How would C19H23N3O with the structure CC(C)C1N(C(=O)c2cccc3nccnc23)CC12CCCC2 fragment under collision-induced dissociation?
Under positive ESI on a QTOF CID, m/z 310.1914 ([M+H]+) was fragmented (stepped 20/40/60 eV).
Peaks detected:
High at m/z 129.045	157.041.
Mid at m/z 102.035	174.067	186.067	310.192.
Low at m/z 81.071	95.086	137.133	147.056.
